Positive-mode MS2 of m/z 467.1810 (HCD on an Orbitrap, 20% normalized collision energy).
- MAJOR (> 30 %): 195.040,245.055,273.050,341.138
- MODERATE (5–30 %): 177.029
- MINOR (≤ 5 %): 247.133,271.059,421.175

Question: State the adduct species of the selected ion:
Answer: [M+H]+
Question: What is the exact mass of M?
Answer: 466.1740
Question: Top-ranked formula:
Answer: C25H26N2O7
Question: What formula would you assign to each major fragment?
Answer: 341.138 C20H21O5+; 273.050 C13H9N2O5+; 245.055 C12H9N2O4+; 195.040 C8H7N2O4+; 177.029 C8H5N2O3+
Question: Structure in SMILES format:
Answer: COc1cc(C2C(C(=O)c3ccco3)=C(O)C(=O)N2c2cc(C)on2)ccc1OCCC(C)C
